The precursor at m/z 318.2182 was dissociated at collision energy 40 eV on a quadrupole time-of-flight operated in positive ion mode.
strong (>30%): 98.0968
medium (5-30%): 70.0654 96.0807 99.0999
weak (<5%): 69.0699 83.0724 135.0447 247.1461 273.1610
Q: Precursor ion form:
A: [M+H]+
Q: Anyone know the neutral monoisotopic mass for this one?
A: 317.2103
Q: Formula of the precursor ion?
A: C18H28N3O2+
Q: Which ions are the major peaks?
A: 98.0968 C6H12N+; 96.0807 C6H10N+; 70.0654 C4H8N+
Q: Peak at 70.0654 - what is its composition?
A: C4H8N+
Q: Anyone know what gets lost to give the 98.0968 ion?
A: C12H16N2O2
Q: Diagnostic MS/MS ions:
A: 70.0654 = pyrrolinium (proline/pyrrolidine immonium)
Q: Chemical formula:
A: C18H27N3O2
Q: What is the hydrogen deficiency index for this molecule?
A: 7
Q: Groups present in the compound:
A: amide; alcohol; tertiary amine; benzene ring; piperidine; pyrrolidine
Q: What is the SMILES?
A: CN1CCC(N2CCC(NC(=O)c3cccc(CO)c3)C2)CC1
